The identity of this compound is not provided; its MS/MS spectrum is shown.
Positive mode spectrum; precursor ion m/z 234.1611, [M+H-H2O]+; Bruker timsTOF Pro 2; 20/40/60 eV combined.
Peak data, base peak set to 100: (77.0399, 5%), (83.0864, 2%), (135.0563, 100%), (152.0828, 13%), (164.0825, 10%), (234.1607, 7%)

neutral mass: 251.1634
precursor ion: C13H20N3O+
formula: C13H21N3O2
rdbe: 5
smiles: CC(C)C(C)(O)CNC(=O)c1n[nH]c2c1CCC2
